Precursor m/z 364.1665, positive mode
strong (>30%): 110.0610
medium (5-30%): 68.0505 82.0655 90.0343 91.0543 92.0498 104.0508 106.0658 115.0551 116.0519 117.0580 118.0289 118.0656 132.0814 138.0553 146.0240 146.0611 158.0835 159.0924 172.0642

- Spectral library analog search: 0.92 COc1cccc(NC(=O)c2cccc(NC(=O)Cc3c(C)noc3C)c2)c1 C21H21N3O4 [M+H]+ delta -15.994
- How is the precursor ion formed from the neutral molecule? [M+H]+
- Proposed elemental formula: C21H21N3O3
- Exercise: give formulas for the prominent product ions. 118.0656 C8H8N+, 110.0610 C6H8NO+, 91.0543 C7H7+
- Give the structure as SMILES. Cc1cccc(NC(=O)c2cccc(NC(=O)Cc3c(C)noc3C)c2)c1
- Compound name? 3-[2-(3,5-dimethyl-1,2-oxazol-4-yl)acetamido]-N-(3-methylphenyl)benzamide
- MS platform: Bruker timsTOF Pro 2
- Energy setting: 60 eV
- Collision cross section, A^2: 191.3
